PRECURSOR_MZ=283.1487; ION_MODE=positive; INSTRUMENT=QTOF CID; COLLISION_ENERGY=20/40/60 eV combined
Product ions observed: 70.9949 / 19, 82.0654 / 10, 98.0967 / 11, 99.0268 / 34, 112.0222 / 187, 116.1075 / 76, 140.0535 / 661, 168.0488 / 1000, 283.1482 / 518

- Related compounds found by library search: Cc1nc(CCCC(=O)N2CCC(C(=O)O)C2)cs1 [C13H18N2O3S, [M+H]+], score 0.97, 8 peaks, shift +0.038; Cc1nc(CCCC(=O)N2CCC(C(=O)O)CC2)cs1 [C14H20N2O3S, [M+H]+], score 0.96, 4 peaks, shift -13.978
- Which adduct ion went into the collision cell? [M+H]+
- MONOISOTOPIC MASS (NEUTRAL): 282.1402
- Anyone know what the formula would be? C14H22N2O2S
- Enter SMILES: Cc1nc(CCCC(=O)N2CCC(CCO)C2)cs1
